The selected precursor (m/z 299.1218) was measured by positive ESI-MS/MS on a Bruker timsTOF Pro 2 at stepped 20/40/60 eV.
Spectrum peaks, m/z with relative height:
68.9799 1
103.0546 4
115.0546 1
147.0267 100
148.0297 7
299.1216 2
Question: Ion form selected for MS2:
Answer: [M+H]+
Question: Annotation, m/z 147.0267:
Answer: C9H7S+
Question: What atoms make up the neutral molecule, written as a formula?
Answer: C17H18N2OS
Question: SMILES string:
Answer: OCCN(Cc1cccnc1)Cc1csc2ccccc12
Question: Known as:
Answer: 2-{[(1-benzothiophen-3-yl)methyl][(pyridin-3-yl)methyl]amino}ethan-1-ol
